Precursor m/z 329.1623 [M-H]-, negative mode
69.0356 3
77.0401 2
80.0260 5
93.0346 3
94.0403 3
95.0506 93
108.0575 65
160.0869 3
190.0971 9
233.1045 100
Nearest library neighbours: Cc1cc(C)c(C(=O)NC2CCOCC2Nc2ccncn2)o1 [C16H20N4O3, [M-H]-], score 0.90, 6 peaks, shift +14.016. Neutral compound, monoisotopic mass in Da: 330.1692. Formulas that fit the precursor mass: C17H22N4O3 (+1.2 ppm), C17H22F4N2 (-7.1 ppm), C14H26N4O3S (-9.0 ppm); 41 CHNOPSFCl formulas within 10 ppm. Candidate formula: C17H22N4O3. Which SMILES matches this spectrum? CCc1ccoc1C(=O)NC1CCOCC1Nc1ccnc(C)n1. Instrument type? Bruker timsTOF Pro 2. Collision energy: 40 eV. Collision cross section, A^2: 184.0.
